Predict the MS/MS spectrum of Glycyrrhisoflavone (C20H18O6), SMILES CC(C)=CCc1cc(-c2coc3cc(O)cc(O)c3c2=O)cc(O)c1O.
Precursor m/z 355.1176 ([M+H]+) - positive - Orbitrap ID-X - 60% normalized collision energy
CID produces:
mz: 41.0386; height: 0.14; ion: C3H5+
mz: 53.0022; height: 0.06
mz: 69.0698; height: 1.00; ion: C5H9+
mz: 91.0542; height: 0.03; ion: C7H7+
mz: 147.0441; height: 0.05
mz: 149.0234; height: 0.04; ion: C8H5O3+
mz: 153.0181; height: 0.24; ion: C7H5O4+
mz: 213.0547; height: 0.07
mz: 215.0706; height: 0.04
mz: 231.0654; height: 0.09
mz: 241.0497; height: 0.18; ion: C14H9O4+
mz: 243.0654; height: 0.28; ion: C14H11O4+
mz: 253.0498; height: 0.04; ion: C15H9O4+
mz: 269.0448; height: 0.08; ion: C15H9O5+
mz: 271.0603; height: 0.08; ion: C15H11O5+
mz: 287.0552; height: 0.25; ion: C15H11O6+
